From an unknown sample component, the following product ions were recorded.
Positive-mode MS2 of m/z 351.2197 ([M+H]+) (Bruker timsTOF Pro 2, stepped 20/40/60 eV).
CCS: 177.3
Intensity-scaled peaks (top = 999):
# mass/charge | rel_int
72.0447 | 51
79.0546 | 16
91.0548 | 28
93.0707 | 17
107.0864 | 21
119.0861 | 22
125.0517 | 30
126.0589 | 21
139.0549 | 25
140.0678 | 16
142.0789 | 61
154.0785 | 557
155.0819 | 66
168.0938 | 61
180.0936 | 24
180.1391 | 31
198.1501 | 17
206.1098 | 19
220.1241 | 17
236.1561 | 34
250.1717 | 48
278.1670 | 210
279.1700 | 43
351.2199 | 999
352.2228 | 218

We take [M+H]+, so the intact neutral weighs 351.2197 - 1.0073 = 350.2124 Da.
Formula: C18H27FN4O2, +1.8 ppm, RDBE 7 (one of 30 candidates at 10 ppm).
Main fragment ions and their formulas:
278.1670 C15H21FN3O+, loss of C3H7NO
168.0938 C8H11FN3+, loss of C10H17NO2
154.0785 C7H9FN3+, loss of C11H19NO2
142.0789 C6H9FN3+, loss of C12H19NO2
72.0447 C3H6NO+, loss of C15H22FN3O
Best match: (2R,5S)-5-[1-(6-ethyl-5-fluoropyrimidin-4-yl)piperidin-4-yl]-N,N-dimethyloxolane-2-carboxamide (C18H27FN4O2), SMILES CCc1ncnc(N2CCC(C3CCC(C(=O)N(C)C)O3)CC2)c1F
